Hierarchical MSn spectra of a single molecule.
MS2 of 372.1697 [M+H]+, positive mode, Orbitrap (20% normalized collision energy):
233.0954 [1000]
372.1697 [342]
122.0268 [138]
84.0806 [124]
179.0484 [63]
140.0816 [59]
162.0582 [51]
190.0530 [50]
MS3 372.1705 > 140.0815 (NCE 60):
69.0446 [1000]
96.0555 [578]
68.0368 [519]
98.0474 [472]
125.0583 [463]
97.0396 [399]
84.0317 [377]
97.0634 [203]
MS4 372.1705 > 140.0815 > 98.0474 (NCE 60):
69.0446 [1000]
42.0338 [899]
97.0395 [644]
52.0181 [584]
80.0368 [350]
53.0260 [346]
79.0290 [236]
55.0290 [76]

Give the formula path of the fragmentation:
C15H26N5O4S+ -(C9H16N2O3S)-> C6H10N3O+ -(C2H4N)-> C4H6N2O+
Neutral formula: C15H25N5O4S
Structure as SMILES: CN(C)c1nccnc1OC1CCCN(C(=O)CN(C)S(C)(=O)=O)C1
